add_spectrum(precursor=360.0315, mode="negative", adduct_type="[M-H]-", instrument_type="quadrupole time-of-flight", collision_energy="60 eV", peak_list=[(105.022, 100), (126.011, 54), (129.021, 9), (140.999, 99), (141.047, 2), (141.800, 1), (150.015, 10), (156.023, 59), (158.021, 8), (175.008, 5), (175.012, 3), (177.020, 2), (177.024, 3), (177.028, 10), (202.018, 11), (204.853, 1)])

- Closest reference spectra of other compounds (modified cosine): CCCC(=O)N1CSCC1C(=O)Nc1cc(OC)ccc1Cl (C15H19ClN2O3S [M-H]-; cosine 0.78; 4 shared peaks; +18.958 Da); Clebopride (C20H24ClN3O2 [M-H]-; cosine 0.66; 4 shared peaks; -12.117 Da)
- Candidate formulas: C17H13Cl2N3O2 (+0.8 ppm), C10H6F3N7O5 (+1.5 ppm), C12H7N7O7 (-5.3 ppm), C10H20NO7PS2 (-8.6 ppm); 143 CHNOPSFCl formulas within 10 ppm
- Identify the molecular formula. C17H13Cl2N3O2
- Assign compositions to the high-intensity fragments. 202.018 C10H5ClN3-; 175.008 C9H4ClN2-; 156.023 C7H7ClNO-; 126.011 C6H5ClN-
- What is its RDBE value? 12
- Please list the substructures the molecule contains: amide; methoxy; benzene ring; pyrazole; aryl chloride
- Best-matching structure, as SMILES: COc1ccc(Cl)c(NC(=O)c2cnn(-c3cccc(Cl)c3)c2)c1
